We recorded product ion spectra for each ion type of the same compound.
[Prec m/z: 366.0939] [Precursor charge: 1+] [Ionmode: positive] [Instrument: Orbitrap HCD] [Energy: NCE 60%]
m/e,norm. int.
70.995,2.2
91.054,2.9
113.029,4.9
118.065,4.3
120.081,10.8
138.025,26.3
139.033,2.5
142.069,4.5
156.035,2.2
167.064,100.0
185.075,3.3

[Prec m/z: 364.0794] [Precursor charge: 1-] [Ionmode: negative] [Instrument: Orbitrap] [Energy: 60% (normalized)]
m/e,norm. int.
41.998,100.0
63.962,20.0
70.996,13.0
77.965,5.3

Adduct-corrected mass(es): 365.0866 from 366.0939 as [M+H]+, 365.0867 from 364.0794 as [M-H]-.
1. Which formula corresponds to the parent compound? C16H19N3O3S2
2. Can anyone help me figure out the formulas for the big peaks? from the [M+H]+ precursor, 167.064 C8H11N2S+; 142.069 C7H12NS+; 138.025 C6H6N2S+; 120.081 C8H10N+; 113.029 C5H7NS+
3. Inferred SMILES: CCCc1nc(C)c(C(=O)NS(=O)(=O)N2CCc3ccccc32)s1
